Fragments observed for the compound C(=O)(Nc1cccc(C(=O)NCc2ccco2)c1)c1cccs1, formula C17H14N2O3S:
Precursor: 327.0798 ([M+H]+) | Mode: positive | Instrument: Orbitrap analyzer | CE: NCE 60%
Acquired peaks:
53.0383 (rel. 143)
81.0331 (rel. 999)
110.9895 (rel. 351)
169.0520 (rel. 111)
170.0597 (rel. 50)
174.0369 (rel. 36)
202.0319 (rel. 154)
230.0269 (rel. 194)
